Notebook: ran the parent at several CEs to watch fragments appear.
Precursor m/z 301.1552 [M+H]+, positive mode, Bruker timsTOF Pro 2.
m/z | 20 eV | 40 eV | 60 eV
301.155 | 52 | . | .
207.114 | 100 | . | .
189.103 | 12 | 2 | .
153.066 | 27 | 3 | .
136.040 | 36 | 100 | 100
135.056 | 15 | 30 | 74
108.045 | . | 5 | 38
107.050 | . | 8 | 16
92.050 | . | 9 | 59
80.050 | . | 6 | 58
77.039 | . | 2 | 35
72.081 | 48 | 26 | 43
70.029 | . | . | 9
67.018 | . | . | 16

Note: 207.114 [C11H15N2O2+] is the top peak at low CE, replaced by 136.040 [C7H6NO2+] once the energy is high.
Fragments: 207.114 C11H15N2O2+, 189.103 C11H13N2O+, 153.066 C7H9N2O2+, 136.040 C7H6NO2+, 135.056 C7H7N2O+, 108.045 C6H6NO+, 107.050 C7H7O+, 92.050 C6H6N+
Formula: C17H20N2O3
Smiles: Cc1cc(=O)c(C(=O)NC(C)C(C)Oc2ccccc2)c[nH]1
Name: 6-methyl-4-oxo-N-(3-phenoxybutan-2-yl)-1,4-dihydropyridine-3-carboxamide
